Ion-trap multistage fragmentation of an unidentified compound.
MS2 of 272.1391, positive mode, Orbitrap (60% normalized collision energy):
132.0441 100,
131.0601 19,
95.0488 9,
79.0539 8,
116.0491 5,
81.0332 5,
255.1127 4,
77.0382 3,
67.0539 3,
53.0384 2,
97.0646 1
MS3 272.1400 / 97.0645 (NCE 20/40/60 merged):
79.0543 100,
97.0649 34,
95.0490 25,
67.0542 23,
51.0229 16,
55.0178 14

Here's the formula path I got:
C15H18N3O2+, minus C9H9N3O gives C6H9O+
Question: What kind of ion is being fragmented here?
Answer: [M+H]+
Question: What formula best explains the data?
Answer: C15H17N3O2
Question: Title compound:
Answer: 1-[4-(5-{7-oxabicyclo[2.2.1]heptan-2-yl}-1,2,4-oxadiazol-3-yl)phenyl]methanamine
Question: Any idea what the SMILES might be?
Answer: NCc1ccc(-c2noc(C3CC4CCC3O4)n2)cc1
